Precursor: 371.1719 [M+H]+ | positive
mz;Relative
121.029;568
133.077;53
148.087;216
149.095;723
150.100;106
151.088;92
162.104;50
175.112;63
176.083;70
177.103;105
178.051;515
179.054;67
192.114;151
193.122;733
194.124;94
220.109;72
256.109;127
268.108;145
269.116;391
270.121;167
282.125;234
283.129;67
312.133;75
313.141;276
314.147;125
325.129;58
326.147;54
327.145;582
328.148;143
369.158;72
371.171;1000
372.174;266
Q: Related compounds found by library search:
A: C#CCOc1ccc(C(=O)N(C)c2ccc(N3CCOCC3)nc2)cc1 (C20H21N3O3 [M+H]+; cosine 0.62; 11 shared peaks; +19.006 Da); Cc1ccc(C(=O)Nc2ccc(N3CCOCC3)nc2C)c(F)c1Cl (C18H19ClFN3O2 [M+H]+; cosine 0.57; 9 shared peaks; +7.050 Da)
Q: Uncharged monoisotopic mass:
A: 370.1641
Q: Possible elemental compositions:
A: C19H22N4O4 (+1.4 ppm), C20H18N8 (-2.2 ppm), C22H21F3N2 (-2.9 ppm), C16H23F5N2O2 (-9.0 ppm); 78 CHNOPSFCl formulas within 10 ppm
Q: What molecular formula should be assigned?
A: C19H22N4O4
Q: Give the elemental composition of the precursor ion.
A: C19H23N4O4+
Q: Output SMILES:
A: C1COCCN1c1ccc(NC(=O)c2ccc(OCC(N)=O)cc2)c(C)n1
Q: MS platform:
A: Bruker timsTOF Pro 2
Q: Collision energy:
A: 40 eV
Q: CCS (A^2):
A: 203.8
